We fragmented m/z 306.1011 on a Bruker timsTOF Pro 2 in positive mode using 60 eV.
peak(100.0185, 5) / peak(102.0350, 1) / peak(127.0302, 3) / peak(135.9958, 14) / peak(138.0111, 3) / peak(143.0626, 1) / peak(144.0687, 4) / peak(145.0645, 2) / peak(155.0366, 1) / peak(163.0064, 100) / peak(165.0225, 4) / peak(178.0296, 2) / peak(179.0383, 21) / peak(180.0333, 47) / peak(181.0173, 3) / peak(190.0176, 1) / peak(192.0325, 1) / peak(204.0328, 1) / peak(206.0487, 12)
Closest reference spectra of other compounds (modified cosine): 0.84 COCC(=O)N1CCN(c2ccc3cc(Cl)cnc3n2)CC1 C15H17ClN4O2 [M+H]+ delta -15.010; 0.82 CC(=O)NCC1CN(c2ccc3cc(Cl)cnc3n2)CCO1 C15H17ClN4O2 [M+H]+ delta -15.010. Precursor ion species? [M+H]+. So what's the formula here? C15H16ClN3O2. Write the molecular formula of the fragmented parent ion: C15H17ClN3O2+. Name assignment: N-(6-chloro-1,8-naphthyridin-2-yl)-2-(cyclopropylmethoxy)propanamide. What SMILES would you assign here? CC(OCC1CC1)C(=O)Nc1ccc2cc(Cl)cnc2n1.
